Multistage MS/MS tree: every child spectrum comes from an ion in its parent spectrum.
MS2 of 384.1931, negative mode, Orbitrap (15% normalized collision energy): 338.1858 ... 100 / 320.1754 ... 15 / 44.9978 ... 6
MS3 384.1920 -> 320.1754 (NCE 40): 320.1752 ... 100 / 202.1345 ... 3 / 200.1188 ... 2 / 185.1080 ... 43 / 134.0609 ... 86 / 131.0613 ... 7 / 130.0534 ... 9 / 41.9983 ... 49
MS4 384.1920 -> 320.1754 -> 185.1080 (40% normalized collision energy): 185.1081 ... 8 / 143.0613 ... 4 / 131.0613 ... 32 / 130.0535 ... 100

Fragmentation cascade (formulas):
C21H26N3O4- -(CH4O3)-> C20H22N3O- -(C8H9NO)-> C12H13N2-
{"adduct": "[M+HCOO]-", "formula": "C20H25N3O2", "class": "Anilides", "smiles": "Cc1ccc(C(=O)NCCCCCC(=O)Nc2ccccc2N)cc1"}
